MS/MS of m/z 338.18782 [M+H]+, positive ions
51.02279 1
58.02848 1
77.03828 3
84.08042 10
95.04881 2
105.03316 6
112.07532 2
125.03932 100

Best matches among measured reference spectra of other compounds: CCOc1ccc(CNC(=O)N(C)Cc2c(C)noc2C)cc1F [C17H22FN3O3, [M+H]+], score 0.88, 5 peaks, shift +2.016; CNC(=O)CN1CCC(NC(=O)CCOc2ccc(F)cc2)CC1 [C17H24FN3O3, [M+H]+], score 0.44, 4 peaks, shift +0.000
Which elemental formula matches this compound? C17H24FN3O3
What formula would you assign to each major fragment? 125.03932 C7H6FO+, 105.03316 C7H5O+, 84.08042 C5H10N+, 77.03828 C6H5+
Diagnostic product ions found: 84.08042 = tetrahydropyridinium (piperidine type); 77.03828 = phenyl
Propose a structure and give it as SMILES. CCOc1ccc(CNC(=O)N2CCCC(C(=O)NC)C2)cc1F
Which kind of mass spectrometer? Orbitrap ID-X
Which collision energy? NCE 60%
